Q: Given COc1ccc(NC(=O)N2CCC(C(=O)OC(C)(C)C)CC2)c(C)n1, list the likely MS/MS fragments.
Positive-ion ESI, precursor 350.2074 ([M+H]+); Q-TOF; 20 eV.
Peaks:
130.087 / 0.18 <C6H12NO2+>, 165.067 / 0.72 <C8H9N2O2+>, 186.150 / 0.02 <C10H20NO2+>, 294.145 / 0.69 <C14H20N3O4+>, 350.208 / 1.00 <C18H28N3O4+>
